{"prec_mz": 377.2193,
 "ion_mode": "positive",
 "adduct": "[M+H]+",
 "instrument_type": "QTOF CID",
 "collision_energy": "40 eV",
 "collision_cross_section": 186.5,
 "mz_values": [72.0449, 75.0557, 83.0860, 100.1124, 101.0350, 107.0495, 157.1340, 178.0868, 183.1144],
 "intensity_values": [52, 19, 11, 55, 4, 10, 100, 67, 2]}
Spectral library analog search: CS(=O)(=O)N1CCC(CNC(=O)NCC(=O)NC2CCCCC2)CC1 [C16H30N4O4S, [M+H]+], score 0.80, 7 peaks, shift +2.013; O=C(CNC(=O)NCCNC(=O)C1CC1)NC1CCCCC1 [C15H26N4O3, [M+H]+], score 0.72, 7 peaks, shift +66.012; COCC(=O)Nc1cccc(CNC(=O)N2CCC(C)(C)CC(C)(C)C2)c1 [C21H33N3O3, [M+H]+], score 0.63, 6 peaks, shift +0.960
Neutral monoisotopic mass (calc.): 376.2111
Which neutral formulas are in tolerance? C19H34ClFN2S (+1.3 ppm), C19H28N4O4 (+2.6 ppm), C17H30F2N4OS (+3.1 ppm), C15H30FN6O2P (-8.4 ppm), C18H33ClF4O (-9.5 ppm); 44 CHNOPSFCl formulas within 10 ppm
What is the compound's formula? C19H28N4O4
Q: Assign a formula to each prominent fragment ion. 178.0868 C10H12NO2+, 157.1340 C8H17N2O+, 107.0495 C7H7O+, 101.0350 C3H5N2O2+, 100.1124 C6H14N+, 83.0860 C6H11+, 75.0557 C2H7N2O+, 72.0449 C3H6NO+
Which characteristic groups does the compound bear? amide; urea; benzene ring
Give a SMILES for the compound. CNC(=O)COc1ccc(CNC(=O)NCC(=O)NC2CCCCC2)cc1
